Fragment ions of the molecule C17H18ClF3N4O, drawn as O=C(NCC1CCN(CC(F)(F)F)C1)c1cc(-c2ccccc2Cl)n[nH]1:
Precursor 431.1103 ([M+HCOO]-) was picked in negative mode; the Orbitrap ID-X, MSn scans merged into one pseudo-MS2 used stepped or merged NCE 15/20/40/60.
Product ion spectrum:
strong (>30%): 385.1047 [C17H17ClF3N4O-]
medium (5-30%): 40.0191 [C2H2N-] 65.0142 [C3HN2-] 177.0223 [C9H6ClN2-]
weak (<5%): 135.9957 141.0455 [C9H5N2-]
